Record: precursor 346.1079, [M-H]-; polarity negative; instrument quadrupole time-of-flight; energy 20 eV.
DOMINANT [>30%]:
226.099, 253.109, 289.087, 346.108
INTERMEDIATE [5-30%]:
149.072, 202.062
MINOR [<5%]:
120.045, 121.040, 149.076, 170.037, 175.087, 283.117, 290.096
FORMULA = C16H18ClN5O2
GROUPS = amide, aniline nitrogen, pyridine, piperidine, aryl chloride
SMILES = Cn1ncc(N2CCC(NC(=O)c3cccnc3)CC2)c(Cl)c1=O
